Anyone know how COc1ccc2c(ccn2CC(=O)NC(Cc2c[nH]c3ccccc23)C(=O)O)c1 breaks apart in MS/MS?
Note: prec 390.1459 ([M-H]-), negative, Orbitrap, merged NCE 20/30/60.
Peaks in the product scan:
41.9980 18
72.0084 4
74.0240 21
116.0496 34
130.0652 2
131.0366 29
142.0651 11
144.0445 3
146.0600 28
159.0915 13
186.0546 3
203.0810 100
217.0965 6
261.0862 25
346.1539 15
390.1436 44
